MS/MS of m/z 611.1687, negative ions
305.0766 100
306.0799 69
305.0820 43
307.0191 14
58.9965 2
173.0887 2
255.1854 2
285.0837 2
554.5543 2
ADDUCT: [2M-H]-
NEUTRAL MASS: 306.0884
FORMULA: C14H15ClN4O2
PRECURSOR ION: C28H29Cl2N8O4-
INSTRUMENT: Bruker timsTOF Pro 2
COLLISION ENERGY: 20 eV
CCS: 254.9
